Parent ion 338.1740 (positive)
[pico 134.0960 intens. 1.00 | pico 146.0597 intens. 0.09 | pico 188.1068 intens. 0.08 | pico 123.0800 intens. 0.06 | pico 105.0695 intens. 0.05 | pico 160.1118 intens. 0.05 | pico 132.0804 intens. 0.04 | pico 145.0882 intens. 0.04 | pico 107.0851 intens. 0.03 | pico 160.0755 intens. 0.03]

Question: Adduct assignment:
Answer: [M+H]+
Question: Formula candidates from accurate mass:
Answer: C16H24ClN5O (-0.6 ppm), C16H23F4NO2 (+0.7 ppm), C11H21F2N7O3 (-2.0 ppm), C21H23NO3 (-3.2 ppm), C11H24ClF4N5 (+3.2 ppm); 19 CHNOPSFCl formulas within 5 ppm
Question: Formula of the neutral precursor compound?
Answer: C21H23NO3
Question: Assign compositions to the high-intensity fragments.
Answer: 188.1068 C12H14NO+, 146.0597 C9H8NO+, 134.0960 C9H12N+
Question: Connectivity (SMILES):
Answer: Cc1ccc(OC(=O)C2CC(=O)N(c3ccc(C)c(C)c3)C2)cc1C
Question: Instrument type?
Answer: Orbitrap ID-X
Question: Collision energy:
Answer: NCE 60
